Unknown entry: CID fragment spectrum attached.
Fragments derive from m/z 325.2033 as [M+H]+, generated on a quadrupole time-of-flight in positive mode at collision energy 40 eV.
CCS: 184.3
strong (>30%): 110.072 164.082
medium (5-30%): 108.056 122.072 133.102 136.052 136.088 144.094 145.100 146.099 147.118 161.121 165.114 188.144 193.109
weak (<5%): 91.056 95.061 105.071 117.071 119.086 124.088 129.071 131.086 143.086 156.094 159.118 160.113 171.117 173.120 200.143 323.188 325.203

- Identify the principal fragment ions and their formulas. 193.109 C9H13N4O+; 188.144 C13H18N+; 164.082 C8H10N3O+; 133.102 C10H13+; 110.072 C5H8N3+
- m/z 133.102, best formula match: C10H13+
- Formula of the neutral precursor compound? C19H24N4O
- Notes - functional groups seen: lactam, tertiary amine, benzene ring, pyrazole
- Molecular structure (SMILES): Cc1cc(C)c2c(c1)CCN(C1CCN(c3cnn(C)c3)C1=O)C2
